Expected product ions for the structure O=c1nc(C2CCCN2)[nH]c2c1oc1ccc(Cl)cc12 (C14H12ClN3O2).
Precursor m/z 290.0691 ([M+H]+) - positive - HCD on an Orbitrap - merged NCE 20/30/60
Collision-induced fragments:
strong (>30%)	70.065, 221.012
medium (5-30%)	166.006, 290.070
weak (<5%)	123.000, 194.001, 261.043, 273.043
